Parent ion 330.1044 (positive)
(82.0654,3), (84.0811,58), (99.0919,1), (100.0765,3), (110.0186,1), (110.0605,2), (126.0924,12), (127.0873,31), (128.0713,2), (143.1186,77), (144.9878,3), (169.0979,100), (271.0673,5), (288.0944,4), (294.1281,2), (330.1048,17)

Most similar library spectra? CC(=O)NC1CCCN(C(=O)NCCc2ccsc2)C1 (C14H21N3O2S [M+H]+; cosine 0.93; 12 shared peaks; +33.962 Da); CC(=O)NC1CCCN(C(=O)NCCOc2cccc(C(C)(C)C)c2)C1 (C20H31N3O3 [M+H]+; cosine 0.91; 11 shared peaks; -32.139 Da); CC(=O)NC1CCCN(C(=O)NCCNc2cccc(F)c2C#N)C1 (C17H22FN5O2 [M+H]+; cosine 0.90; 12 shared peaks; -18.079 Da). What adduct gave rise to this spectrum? [M+H]+. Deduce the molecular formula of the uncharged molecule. C14H20ClN3O2S. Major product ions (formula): 288.0944 C12H19ClN3OS+; 271.0673 C12H16ClN2OS+; 169.0979 C8H13N2O2+; 143.1186 C7H15N2O+; 127.0873 C6H11N2O+; 126.0924 C7H12NO+; 84.0811 C5H10N+; 82.0654 C5H8N+. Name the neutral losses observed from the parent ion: C2H2O (ketene) to 288.0944. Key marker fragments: 84.0811 = tetrahydropyridinium (piperidine type). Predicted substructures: amide; urea; piperidine; thiophene; aryl chloride. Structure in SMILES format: CC(=O)NC1CCCN(C(=O)NCCc2ccc(Cl)s2)C1. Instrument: Bruker timsTOF Pro 2. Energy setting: 20/40/60 eV combined. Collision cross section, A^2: 168.6.
